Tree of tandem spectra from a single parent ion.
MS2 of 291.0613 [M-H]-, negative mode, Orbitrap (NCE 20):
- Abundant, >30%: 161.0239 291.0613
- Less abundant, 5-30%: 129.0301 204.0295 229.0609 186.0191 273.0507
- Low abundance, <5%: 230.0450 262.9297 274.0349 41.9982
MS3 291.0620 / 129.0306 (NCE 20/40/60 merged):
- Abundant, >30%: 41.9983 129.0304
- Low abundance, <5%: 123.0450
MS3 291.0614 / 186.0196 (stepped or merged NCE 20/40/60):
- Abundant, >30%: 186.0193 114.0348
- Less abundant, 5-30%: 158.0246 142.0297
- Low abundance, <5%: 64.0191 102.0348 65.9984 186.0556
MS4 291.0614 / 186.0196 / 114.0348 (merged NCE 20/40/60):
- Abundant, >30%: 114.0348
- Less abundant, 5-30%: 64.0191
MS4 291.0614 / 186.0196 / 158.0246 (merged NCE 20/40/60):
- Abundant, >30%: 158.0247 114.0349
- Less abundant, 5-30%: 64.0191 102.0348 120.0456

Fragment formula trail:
C13H11N2O6-, minus C9H6O3 gives C4H5N2O3-
C13H11N2O6-, minus C3H7NO3 gives C10H4NO3-, minus CO gives C9H4NO2-
{"formula": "C13H12N2O6", "smiles": "NC(CNC(=O)c1cc2ccc(O)cc2oc1=O)C(=O)O", "name": "HADA"}
